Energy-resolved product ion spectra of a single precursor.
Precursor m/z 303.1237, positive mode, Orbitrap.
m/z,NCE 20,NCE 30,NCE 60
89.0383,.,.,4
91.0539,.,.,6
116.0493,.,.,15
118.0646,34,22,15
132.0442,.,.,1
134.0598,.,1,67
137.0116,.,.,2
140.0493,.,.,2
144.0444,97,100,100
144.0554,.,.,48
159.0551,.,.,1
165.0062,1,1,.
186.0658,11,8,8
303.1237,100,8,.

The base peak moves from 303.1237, C18H15N4O+, at the lowest energy to 144.0444, C9H6NO+, at the highest.
Adduct	[M+H]+
Fragments	186.0658 C10H8N3O+, 144.0444 C9H6NO+, 118.0646 C8H8N+, 116.0493 C8H6N+
Formula	C18H14N4O
Smiles	O=C(Nc1cn[nH]c1-c1ccccc1)c1ccc2[nH]ccc2c1
